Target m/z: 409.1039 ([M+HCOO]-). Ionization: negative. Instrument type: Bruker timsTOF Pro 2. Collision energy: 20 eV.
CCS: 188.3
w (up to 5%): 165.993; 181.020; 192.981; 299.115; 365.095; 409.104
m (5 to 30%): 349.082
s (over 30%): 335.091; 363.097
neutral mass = 364.1051
precursor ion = C16H18ClN6O5-
fragments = 363.097 C15H16ClN6O3-, 349.082 C14H14ClN6O3-
neutral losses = CH2O2 (formic acid from the adduct) to 363.097
formula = C15H17ClN6O3
rdbe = 10
groups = amide; methoxy; benzene ring; pyrrolidine; aryl chloride
smiles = COc1cc(-n2cnnn2)c(Cl)cc1C(=O)N1CCC(NC(C)=O)C1
